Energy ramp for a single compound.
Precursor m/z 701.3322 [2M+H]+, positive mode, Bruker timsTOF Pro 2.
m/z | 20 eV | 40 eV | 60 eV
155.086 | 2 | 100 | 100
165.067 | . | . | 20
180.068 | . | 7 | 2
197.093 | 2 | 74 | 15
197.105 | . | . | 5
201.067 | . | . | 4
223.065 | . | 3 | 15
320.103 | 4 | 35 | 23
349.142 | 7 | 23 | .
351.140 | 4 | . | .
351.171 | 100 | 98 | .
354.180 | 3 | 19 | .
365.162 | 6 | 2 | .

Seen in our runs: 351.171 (C21H23N2O3+) tops the low-energy scan, 155.086 (C12H11+) tops the high-energy scan.
{"fragments": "351.171 C21H23N2O3+; 197.093 C9H13N2O3+; 165.067 C8H9N2O2+; 155.086 C12H11+", "formula": "C21H22N2O3", "name": "methyl 3,5-dimethyl-4-{[1-(naphthalen-2-yl)ethyl]carbamoyl}-1H-pyrrole-2-carboxylate", "smiles": "COC(=O)c1[nH]c(C)c(C(=O)NC(C)c2ccc3ccccc3c2)c1C"}
